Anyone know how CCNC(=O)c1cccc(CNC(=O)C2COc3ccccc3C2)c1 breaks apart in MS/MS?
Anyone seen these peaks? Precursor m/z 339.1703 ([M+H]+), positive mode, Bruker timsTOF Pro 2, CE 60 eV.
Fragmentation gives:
ABUNDANT:
119.0495, 91.0546
LESS ABUNDANT:
195.0800, 178.0771, 167.0856, 165.0703, 152.0622, 134.0610, 133.0652, 106.0679, 105.0702, 79.0543, 77.0385, 65.0385
LOW ABUNDANCE:
194.0727, 177.0705, 103.0544
CCS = 176.7
